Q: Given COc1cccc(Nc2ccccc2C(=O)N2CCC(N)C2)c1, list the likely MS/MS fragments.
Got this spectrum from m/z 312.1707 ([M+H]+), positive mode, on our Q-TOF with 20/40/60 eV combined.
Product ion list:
226.087: 1000 [C14H12NO2+]; 183.068: 726 [C12H9NO+]; 154.066: 101 [C11H8N+]; 211.064: 83 [C13H9NO2+]; 312.171: 44 [C18H22N3O2+]; 182.061: 23 [C12H8NO+]
CCS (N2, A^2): 170.9
